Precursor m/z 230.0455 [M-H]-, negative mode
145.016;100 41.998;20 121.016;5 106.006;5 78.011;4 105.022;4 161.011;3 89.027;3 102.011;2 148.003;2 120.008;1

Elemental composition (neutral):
C12H9NO4
Formula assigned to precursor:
C12H8NO4-
Tentative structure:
C=CCN1C(=O)c2ccc(C(=O)O)cc2C1=O
Instrument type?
Orbitrap ID-X
Collision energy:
NCE 60
